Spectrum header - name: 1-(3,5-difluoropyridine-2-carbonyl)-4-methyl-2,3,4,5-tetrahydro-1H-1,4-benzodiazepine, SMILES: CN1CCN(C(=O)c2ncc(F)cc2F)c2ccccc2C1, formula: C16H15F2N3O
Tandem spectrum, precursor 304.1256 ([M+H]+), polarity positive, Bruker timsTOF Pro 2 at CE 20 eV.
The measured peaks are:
Tall (30-100%): 304.1261 [C16H16F2N3O+],189.1025 [C11H13N2O+] | Medium (5-30%): 261.0836 [C14H11F2N2O+],185.0524 [C8H7F2N2O+],162.1153 [C10H14N2+],132.0811 [C9H10N+] | Short (0-5%): 247.0682 [C13H9F2N2O+],199.0680 [C9H9F2N2O+],173.0526 [C7H7F2N2O+],142.0103 [C6H2F2NO+],120.0812 [C8H10N+]
